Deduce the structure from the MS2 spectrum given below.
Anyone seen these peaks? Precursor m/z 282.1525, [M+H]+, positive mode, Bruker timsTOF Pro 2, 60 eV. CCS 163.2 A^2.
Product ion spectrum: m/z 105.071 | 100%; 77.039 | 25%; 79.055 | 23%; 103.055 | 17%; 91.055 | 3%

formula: C15H23NO2S
rdbe: 5
smiles: Cc1ccccc1CC(C)NCC1CCCS1(=O)=O
